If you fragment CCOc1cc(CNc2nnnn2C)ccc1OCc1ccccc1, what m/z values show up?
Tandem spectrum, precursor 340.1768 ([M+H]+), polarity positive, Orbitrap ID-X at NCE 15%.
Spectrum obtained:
[91.0538 [702], 149.0593 [88], 195.0803 [237], 241.1223 [1000], 340.1765 [24]]
